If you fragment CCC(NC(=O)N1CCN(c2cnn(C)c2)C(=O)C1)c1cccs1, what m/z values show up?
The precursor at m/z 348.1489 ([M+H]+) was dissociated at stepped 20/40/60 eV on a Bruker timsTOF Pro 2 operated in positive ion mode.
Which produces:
strong (>30%): 97.0113 [C5H5S+] 125.0426 [C7H9S+] 179.0936 [C8H11N4O+] 224.1148 [C9H14N5O2+]
medium (5-30%): 110.0719 [C5H8N3+] 124.0878 [C6H10N3+] 153.1142 [C7H13N4+] 181.1092 [C8H13N4O+] 264.1459 [C12H18N5O2+] 348.1501 [C16H22N5O2S+]
weak (<5%): 83.0613 [C4H7N2+] 91.0550 95.0612 [C5H7N2+] 152.0825 [C7H10N3O+] 165.1028 236.1513 [C11H18N5O+]
CCS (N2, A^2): 186.0
